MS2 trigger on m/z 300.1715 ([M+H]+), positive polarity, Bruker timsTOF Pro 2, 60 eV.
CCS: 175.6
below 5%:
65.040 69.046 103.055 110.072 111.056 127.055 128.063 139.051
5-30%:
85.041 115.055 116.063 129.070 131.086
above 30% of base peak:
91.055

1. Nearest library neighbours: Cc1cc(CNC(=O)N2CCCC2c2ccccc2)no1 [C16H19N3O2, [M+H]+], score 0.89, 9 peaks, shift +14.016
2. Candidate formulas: C17H21N3O2 (+2.8 ppm), C16H26ClNO2 (-3.3 ppm), C10H18FN9O (+8.0 ppm); 21 CHNOPSFCl formulas within 10 ppm
3. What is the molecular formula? C17H21N3O2
4. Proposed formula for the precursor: C17H22N3O2+
5. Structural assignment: Cc1nnc(CCC(=O)N(C)C2CCc3ccccc3C2)o1
